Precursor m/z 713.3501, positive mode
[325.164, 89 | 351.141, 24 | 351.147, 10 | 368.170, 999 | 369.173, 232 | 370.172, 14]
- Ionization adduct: [2M+Na]+
- Neutral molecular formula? C17H23N5O3
- Molecular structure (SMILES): Cc1c(NC(=O)C(NC(N)=O)C(C)C)c(=O)n(-c2ccccc2)n1C
- Instrument: Bruker timsTOF Pro 2
- Collision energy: stepped 20/40/60 eV
- CCS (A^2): 260.0
